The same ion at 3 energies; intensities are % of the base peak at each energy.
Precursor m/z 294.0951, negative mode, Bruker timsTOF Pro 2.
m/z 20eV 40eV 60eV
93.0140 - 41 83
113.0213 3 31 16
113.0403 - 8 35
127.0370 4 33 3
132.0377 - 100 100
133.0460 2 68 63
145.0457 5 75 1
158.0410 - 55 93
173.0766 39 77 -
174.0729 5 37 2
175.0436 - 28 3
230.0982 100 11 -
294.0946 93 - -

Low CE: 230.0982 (C14H13FNO-) most intense. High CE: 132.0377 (C9H5F-) most intense.
ADDUCT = [M-H]-
FRAGMENTS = 230.0982 C14H13FNO-; 175.0436 C10H6FNO-; 145.0457 C10H6F-; 133.0460 C9H6F-; 132.0377 C9H5F-; 127.0370 C7H5F2-; 113.0213 C6H3F2-; 93.0140 C6H2F-
FORMULA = C15H15F2NO3
SMILES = O=C(O)CN(C(=O)C1CC1c1ccc(F)cc1F)C1CC1
